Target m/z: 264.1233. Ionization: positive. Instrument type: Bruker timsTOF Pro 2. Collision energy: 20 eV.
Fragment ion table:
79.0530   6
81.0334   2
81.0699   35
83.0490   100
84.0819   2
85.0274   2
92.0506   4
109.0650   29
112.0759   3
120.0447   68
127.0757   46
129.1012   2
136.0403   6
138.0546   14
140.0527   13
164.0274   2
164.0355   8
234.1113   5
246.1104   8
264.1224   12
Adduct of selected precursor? [M+H]+. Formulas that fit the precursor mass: C14H17NO4 (+1.0 ppm), C7H17N7O2S (-1.6 ppm), C7H14F5N5 (-3.5 ppm); 14 CHNOPSFCl formulas within 10 ppm. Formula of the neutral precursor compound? C14H17NO4. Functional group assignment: carboxylic acid; amide; benzene ring. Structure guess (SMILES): O=C(CCC1CCOC1)Nc1cccc(C(=O)O)c1.
